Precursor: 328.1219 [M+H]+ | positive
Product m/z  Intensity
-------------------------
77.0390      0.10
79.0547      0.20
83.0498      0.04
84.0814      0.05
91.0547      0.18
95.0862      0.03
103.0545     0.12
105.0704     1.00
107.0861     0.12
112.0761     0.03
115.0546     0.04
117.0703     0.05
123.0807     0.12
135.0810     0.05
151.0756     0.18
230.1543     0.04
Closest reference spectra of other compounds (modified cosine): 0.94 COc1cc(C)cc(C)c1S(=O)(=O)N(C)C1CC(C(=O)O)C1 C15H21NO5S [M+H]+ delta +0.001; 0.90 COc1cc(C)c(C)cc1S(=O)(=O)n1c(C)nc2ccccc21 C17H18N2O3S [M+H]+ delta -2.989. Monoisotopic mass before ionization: 327.1140. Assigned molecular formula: C15H21NO5S. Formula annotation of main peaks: 123.0807 C8H11O+; 107.0861 C8H11+; 105.0704 C8H9+; 91.0547 C7H7+; 79.0547 C6H7+. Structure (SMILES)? COc1cc(C)cc(C)c1S(=O)(=O)N1CC(C)C(C(=O)O)C1. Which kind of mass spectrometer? Bruker timsTOF Pro 2. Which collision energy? 40 eV. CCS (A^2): 169.4.
